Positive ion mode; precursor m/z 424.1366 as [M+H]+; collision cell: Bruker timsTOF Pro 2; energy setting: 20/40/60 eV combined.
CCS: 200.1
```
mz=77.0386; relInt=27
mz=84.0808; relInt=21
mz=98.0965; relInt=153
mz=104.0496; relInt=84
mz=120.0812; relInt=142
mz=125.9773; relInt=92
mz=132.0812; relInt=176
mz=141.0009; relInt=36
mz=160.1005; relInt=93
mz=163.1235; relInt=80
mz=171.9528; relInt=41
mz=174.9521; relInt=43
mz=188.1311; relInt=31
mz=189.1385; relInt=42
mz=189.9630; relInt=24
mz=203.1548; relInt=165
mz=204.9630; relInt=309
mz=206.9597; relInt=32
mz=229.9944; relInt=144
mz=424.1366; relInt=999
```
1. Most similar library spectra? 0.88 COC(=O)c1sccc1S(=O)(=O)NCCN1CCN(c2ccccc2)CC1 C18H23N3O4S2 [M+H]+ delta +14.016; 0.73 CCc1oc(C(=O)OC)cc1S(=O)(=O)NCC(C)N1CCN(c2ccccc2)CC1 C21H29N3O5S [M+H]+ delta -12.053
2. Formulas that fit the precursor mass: C16H26FN3O5S2 (-1.1 ppm), C19H25N3O4S2 (+1.6 ppm), C16H19ClFN9O2 (-9.7 ppm); 188 CHNOPSFCl formulas within 10 ppm
3. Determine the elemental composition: C19H25N3O4S2
4. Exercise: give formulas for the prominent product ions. 229.9944 C8H8NO3S2+, 204.9630 C6H5O4S2+, 203.1548 C13H19N2+, 160.1005 C10H12N2+, 132.0812 C9H10N+, 120.0812 C8H10N+, 104.0496 C7H6N+, 98.0965 C6H12N+
5. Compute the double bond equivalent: 9
6. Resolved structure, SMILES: COC(=O)c1sccc1S(=O)(=O)NCC(C)N1CCN(c2ccccc2)CC1
